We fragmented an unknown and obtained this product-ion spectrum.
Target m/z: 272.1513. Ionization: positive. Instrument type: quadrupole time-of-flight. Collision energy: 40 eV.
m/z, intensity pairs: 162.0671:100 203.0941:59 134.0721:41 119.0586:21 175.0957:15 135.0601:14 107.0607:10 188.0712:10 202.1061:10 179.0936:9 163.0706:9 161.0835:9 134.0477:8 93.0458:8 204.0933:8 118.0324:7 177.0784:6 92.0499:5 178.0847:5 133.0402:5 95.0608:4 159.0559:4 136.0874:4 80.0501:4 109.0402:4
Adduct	[M+H]+
Neutral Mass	271.1433
Formula	C14H17N5O
Groups	amide, imidazole, pyrazole, alkyne
Smiles	CC#CCNC(=O)c1c(C)nn(C)c1-n1ccnc1C
